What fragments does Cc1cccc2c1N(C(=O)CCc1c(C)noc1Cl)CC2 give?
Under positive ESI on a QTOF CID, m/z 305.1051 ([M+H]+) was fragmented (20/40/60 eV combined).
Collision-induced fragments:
134.097,100% [C9H12N+] 119.073,70% [C8H9N+] 305.105,70% [C16H18ClN2O2+] 269.129,50% [C16H17N2O2+] 132.081,39% [C9H10N+] 118.065,36% [C8H8N+] 158.097,22% [C11H12N+] 142.066,21% [C10H8N+]
117.058,20% [C8H7N+] 130.006,19% [C5H5ClNO+] 75.995,18% [C2H3ClN+] 156.081,16% [C11H10N+] 227.118,16% [C14H15N2O+] 241.134,15% [C15H17N2O+] 96.045,13% [C5H6NO+] 186.092,12% [C12H12NO+]
CCS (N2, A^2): 162.8
